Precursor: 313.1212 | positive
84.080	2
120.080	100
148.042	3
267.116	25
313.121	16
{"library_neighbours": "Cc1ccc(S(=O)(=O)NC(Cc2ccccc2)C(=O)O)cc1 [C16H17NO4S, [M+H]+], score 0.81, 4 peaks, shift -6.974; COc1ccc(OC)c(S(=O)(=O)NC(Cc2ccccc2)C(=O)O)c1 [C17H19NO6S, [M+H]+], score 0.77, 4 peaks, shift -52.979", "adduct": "[M+H]+", "neutral_mass": "312.1144", "formula": "C14H20N2O4S", "fragments": "267.116 C13H19N2O2S+, 148.042 C5H10NO2S+, 120.080 C8H10N+", "smiles": "CC1CCCN1S(=O)(=O)NC(Cc1ccccc1)C(=O)O", "name": "(2R)-2-{[(2-methylpyrrolidin-1-yl)sulfonyl]amino}-3-phenylpropanoic acid", "instrument": "Orbitrap ID-X", "collision_energy": "NCE 15"}
